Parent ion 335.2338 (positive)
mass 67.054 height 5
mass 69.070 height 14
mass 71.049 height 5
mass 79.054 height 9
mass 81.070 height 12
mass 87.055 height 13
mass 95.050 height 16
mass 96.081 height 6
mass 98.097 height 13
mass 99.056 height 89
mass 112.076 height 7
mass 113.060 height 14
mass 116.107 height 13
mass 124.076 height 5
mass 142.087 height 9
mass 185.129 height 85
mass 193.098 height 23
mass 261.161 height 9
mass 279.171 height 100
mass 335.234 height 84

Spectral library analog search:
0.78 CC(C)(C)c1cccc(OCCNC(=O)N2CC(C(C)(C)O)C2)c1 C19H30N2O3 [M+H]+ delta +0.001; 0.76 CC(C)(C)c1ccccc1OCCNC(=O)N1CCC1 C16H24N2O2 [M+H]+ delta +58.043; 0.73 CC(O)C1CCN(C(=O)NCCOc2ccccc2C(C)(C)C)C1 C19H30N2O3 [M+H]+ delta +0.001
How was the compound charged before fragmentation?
[M+H]+
Candidate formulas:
C19H30N2O3 (+2.6 ppm), C12H27FN8O2 (+7.3 ppm), C16H34N2O3S (-7.5 ppm), C19H33ClF2 (+7.9 ppm); 16 CHNOPSFCl formulas within 10 ppm
Formula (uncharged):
C19H30N2O3
Predicted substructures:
alcohol; urea; benzene ring
SMILES:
O=C(NCCOc1ccccc1C(C)(C)C)N1CC(C(C)(C)O)C1
Which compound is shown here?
N-[2-(2-tert-butylphenoxy)ethyl]-3-(2-hydroxypropan-2-yl)azetidine-1-carboxamide
MS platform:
Bruker timsTOF Pro 2
Energy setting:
20/40/60 eV combined
Collision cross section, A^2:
189.9
